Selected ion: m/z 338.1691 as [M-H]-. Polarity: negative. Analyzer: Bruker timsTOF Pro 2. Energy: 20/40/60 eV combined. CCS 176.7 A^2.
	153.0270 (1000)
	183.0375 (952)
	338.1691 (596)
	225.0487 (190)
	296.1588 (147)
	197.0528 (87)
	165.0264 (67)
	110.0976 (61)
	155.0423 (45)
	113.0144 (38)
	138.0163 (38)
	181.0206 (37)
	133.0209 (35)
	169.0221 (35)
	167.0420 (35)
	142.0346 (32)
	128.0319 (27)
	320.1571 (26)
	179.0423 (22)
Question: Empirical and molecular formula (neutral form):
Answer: C17H23F2N3O2
Question: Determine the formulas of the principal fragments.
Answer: 225.0487 C10H7F2N2O2-, 183.0375 C8H5F2N2O-, 153.0270 C7H3F2N2-
Question: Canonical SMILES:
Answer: CC(=O)Nc1cc(F)c(F)cc1NCC(=O)N1C(C)CCCC1C
